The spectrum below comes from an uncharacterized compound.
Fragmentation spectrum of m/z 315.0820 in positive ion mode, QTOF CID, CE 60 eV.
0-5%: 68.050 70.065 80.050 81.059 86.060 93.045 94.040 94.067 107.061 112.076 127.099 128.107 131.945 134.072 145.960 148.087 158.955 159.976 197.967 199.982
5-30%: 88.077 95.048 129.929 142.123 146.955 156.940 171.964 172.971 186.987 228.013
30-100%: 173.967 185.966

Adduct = [M+H]+
Fragments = 185.966 C5H5BrN3+, 173.967 C4H5BrN3+, 156.940 C4H2BrN2+
Formula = C12H19BrN4O
Rdbe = 5
Name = 5-bromo-N-[2-methyl-2-(morpholin-4-yl)propyl]pyrimidin-4-amine
Smiles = c1(NCC(C)(C)N2CCOCC2)ncncc1Br
